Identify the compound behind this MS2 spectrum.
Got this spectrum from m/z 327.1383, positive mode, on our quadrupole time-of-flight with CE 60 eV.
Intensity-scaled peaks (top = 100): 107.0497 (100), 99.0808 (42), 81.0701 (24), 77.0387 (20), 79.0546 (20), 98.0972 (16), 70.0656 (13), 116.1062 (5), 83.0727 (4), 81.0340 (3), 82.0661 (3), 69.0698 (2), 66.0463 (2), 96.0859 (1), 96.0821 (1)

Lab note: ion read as [M+H]+, so M = 327.1383 - 1.0073 = 326.1310 Da.
Formula: C15H22N2O4S, +3.1 ppm, RDBE 6 (one of 54 candidates at 10 ppm).
Proposed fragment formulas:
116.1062 C6H14NO+, loss of C9H9NO3S
107.0497 C7H7O+, loss of C8H16N2O3S
99.0808 C6H11O+, loss of C9H12N2O3S
98.0972 C6H12N+, loss of C9H11NO4S
83.0727 C5H9N+, loss of C10H14NO4S
81.0701 C6H9+, loss of C9H14N2O4S
79.0546 C6H7+, loss of C9H16N2O4S
77.0387 C6H5+, loss of C9H18N2O4S; phenyl
70.0656 C4H8N+, loss of C11H15NO4S
Pretty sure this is 1-[(4-methanesulfonylphenyl)methyl]-3-[1-(oxolan-2-yl)ethyl]urea, C15H22N2O4S, SMILES CC(NC(=O)NCc1ccc(S(C)(=O)=O)cc1)C1CCCO1.
